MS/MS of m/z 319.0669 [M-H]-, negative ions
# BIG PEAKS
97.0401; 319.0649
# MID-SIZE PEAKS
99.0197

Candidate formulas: C14H13FN4O2S (-0.5 ppm), C17H18ClO2P (+2.8 ppm), C17H12N4OS (+3.1 ppm), C11H19F3O3S2 (+4.4 ppm); 40 CHNOPSFCl formulas within 5 ppm
Best-fit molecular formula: C14H13FN4O2S
Product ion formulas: 97.0401 C4H5N2O-
What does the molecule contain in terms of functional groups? amide, benzene ring, thiazole, aryl fluoride
Propose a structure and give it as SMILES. Cc1cc(NC(=O)CN(C)c2nc3c(F)cccc3s2)no1
Which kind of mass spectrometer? Orbitrap ID-X
Collision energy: NCE 15/20/60 merged
